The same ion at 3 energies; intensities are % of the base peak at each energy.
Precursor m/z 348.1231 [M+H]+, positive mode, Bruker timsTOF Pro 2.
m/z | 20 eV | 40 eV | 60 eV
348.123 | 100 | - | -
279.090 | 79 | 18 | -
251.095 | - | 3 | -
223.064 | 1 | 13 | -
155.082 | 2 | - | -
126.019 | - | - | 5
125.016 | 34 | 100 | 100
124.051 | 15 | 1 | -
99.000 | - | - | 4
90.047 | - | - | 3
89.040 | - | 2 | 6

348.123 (C16H19ClN5O2+) is most intense at low collision energy but is overtaken by 125.016 (C7H6Cl+) at high collision energy.
1. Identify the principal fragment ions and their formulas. 279.090 C14H16ClN2O2+, 223.064 C11H12ClN2O+, 125.016 C7H6Cl+, 124.051 C5H6N3O+
2. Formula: C16H18ClN5O2
3. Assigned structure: O=C(CCn1cncn1)N1CCN(Cc2ccc(Cl)cc2)C(=O)C1
